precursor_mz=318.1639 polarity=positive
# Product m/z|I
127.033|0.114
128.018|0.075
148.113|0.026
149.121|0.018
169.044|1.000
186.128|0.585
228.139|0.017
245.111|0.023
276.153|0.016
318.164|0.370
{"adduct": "[M+H]+", "candidate_formulas": "C13H26ClF2NO3 (-1.0 ppm), C17H23N3OS (+1.4 ppm), C13H23N3O6 (-6.5 ppm); 29 CHNOPSFCl formulas within 10 ppm", "formula": "C17H23N3OS", "groups": "amide, aniline nitrogen, benzene ring, thiazole", "smiles": "CCN(Cc1csc(N(C)C(C)=O)n1)c1cc(C)cc(C)c1", "name": "N-(4-{[(3,5-dimethylphenyl)(ethyl)amino]methyl}-1,3-thiazol-2-yl)-N-methylacetamide", "instrument": "Bruker timsTOF Pro 2", "collision_energy": "20 eV", "ccs": "178.7"}
